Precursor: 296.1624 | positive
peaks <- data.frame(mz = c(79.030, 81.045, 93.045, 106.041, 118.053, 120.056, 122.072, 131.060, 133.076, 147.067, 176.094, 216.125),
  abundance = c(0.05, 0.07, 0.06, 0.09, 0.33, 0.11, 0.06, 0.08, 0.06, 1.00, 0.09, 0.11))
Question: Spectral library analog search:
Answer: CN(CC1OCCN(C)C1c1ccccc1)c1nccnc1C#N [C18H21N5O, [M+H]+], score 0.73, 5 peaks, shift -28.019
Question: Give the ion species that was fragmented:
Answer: [M+H]+
Question: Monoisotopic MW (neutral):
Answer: 295.1545
Question: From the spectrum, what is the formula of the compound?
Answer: C15H17N7
Question: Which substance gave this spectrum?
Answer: 2-(1-{1,6-dimethyl-1H-pyrazolo[3,4-d]pyrimidin-4-yl}pyrrolidin-2-yl)pyrimidine
Question: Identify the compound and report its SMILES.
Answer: Cc1nc(N2CCCC2c2ncccn2)c2cnn(C)c2n1
Question: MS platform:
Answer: Bruker timsTOF Pro 2
Question: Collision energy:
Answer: 60 eV
Question: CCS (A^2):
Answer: 165.9
